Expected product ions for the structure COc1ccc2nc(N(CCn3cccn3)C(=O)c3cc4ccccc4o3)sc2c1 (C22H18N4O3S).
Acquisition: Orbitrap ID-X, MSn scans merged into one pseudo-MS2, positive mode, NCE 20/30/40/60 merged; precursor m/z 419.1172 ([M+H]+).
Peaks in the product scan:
MAJOR: 65.0384 / 71.0854 / 81.0334 / 89.0384 [C7H5+] / 145.0284 [C9H5O2+] / 149.0234
MODERATE: 57.0698 / 63.0227 / 85.1010 / 93.0333 / 111.0438 / 121.0283 / 121.0394 [C6H5N2O+] / 351.0802 [C19H15N2O3S+] / 419.1198
